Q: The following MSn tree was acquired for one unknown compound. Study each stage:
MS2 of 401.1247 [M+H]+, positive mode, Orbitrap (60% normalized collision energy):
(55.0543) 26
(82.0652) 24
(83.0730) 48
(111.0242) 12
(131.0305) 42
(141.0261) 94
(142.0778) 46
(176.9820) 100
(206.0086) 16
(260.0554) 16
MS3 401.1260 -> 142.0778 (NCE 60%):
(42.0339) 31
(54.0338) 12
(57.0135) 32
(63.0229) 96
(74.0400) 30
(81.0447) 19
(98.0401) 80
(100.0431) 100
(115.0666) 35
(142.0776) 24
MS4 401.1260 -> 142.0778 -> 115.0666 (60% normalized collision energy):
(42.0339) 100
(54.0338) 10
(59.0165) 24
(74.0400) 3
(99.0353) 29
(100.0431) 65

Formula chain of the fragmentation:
C17H20F3N4O2S+ -(C11H11F2NO2S)-> C6H9FN3+ -(CHN)-> C5H8FN2+
Determine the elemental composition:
C17H19F3N4O2S
Q: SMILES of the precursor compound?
n1cnc(N(C)C2CCCN(S(=O)(=O)c3cc(F)cc(F)c3)C2)c(F)c1C
